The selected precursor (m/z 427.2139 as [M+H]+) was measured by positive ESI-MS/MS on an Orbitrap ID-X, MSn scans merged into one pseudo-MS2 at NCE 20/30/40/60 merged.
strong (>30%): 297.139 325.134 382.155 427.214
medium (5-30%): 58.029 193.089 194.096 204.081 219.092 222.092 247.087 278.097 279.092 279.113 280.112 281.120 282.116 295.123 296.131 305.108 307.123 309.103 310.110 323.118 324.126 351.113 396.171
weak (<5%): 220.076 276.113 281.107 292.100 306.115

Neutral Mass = 426.2056
Formula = C26H26N4O2
Fragments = 382.155 C24H20N3O2+; 325.134 C22H17N2O+; 297.139 C21H17N2+
Class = Indolecarboxylic acids and derivatives
Smiles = CNC(=O)c1ccc2c(C(=Nc3cccc(CN(C)C)c3)c3ccccc3)c(O)[nH]c2c1
Name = MEK inhibitor
